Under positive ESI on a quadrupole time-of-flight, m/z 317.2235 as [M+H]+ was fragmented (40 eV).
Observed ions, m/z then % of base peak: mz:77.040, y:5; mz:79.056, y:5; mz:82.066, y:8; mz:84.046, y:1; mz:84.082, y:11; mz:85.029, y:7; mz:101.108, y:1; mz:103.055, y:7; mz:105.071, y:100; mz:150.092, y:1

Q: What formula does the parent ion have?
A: C19H29N2O2+
Q: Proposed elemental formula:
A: C19H28N2O2
Q: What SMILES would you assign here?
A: CCOC1CC1C(=O)NC1CCN(C(C)c2ccccc2)CC1
